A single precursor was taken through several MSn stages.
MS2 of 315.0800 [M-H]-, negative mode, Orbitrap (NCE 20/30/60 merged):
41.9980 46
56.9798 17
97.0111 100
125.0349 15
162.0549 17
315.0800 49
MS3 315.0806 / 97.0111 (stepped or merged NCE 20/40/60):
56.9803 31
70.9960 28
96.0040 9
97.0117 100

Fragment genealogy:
C16H15N2O3S-, minus C11H10N2O3 gives C5H5S-
Empirical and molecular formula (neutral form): C16H16N2O3S
Can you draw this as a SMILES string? Cc1csc(C(=O)NCc2ccc(-c3c(C)noc3C)o2)c1
